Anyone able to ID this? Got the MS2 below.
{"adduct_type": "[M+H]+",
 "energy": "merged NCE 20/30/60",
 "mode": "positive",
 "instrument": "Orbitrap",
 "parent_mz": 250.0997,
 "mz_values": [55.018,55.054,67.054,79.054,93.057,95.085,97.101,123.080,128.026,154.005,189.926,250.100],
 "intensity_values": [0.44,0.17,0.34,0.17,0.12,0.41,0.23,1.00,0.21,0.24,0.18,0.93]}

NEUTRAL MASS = 249.0920
PRECURSOR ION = C14H17ClNO+
FORMULA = C14H16ClNO
SMILES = C1CCCC2C1C2C(=O)Nc1cccc(Cl)c1
